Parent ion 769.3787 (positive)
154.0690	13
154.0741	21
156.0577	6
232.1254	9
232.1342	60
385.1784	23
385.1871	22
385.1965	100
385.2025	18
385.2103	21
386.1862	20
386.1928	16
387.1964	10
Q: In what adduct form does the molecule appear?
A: [2M+H]+
Q: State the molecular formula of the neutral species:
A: C22H28N2O2S
Q: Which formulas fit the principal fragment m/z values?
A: 232.1342 C14H18NO2+, 154.0690 C8H12NS+
Q: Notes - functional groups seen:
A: amide, benzene ring, pyrrolidine, thiophene
Q: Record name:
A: 4-tert-butyl-N-{3-oxo-3-[2-(thiophen-2-yl)pyrrolidin-1-yl]propyl}benzamide
Q: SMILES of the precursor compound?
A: CC(C)(C)c1ccc(C(=O)NCCC(=O)N2CCCC2c2cccs2)cc1
Q: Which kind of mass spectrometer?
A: Bruker timsTOF Pro 2
Q: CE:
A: 40 eV
Q: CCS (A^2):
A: 280.6
